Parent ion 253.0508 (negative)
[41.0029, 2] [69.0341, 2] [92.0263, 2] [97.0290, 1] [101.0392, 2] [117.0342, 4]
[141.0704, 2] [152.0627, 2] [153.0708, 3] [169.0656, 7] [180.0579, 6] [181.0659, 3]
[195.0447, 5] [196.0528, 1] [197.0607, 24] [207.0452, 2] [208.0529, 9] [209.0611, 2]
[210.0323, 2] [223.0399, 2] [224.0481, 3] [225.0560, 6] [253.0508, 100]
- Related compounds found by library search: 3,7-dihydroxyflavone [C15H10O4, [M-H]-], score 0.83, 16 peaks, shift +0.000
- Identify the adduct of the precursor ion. [M-H]-
- Provide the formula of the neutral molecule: C15H10O4
- Note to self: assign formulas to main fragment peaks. 225.0560 C14H9O3-, 208.0529 C14H8O2-, 117.0342 C8H5O-
- Identify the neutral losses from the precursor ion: CO (carbon monoxide) to 225.0560
- Calculate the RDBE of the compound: 11
- Any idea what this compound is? 3,6-Dihydroxyflavone
- Molecular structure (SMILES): O=c1c(O)c(-c2ccccc2)oc2ccc(O)cc12
- Instrument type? Orbitrap ID-X
- CE: merged NCE 20/45/60
